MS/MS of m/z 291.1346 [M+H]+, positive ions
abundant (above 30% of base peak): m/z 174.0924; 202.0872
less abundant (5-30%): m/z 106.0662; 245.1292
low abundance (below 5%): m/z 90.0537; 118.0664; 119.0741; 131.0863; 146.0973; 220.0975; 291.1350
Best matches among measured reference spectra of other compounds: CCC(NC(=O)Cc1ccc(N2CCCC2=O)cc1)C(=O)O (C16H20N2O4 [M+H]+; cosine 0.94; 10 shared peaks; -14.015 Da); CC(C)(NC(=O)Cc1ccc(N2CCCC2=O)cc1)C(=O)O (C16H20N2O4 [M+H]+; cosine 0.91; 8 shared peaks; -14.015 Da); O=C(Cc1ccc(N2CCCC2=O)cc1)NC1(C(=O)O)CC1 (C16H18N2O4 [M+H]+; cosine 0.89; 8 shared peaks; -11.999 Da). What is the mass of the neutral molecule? 290.1267. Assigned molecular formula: C15H18N2O4. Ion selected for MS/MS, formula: C15H19N2O4+. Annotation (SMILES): CC(NC(=O)Cc1ccc(N2CCCC2=O)cc1)C(=O)O. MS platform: Bruker timsTOF Pro 2. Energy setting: 20/40/60 eV combined. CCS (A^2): 163.3.
